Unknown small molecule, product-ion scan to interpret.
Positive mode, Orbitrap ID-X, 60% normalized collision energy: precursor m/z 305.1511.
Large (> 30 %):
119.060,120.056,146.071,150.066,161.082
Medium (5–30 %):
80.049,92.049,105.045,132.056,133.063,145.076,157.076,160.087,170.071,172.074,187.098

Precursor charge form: [M+H]+
Molecular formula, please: C17H16N6
Suggested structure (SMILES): Cc1cc2c(N3CC(n4cnc5ccccc54)C3)nccn2n1
